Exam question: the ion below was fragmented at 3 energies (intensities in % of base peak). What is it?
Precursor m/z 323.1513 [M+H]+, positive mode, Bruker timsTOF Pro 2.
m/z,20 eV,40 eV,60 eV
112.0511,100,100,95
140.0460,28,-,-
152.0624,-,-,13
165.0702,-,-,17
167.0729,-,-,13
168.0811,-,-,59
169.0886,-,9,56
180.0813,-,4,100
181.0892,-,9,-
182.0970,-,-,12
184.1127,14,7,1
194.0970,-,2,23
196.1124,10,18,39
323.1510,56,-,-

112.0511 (C4H6N3O+) dominates at low energy and 180.0813 (C13H10N+) at high energy.
FRAGMENTS	196.1124 C14H14N+, 194.0970 C14H12N+, 184.1127 C13H14N+, 182.0970 C13H12N+, 180.0813 C13H10N+, 169.0886 C12H11N+, 168.0811 C12H10N+, 167.0729 C12H9N+
FORMULA	C18H18N4O2
SMILES	CN(C(=O)Cn1ncn(C)c1=O)c1ccccc1-c1ccccc1
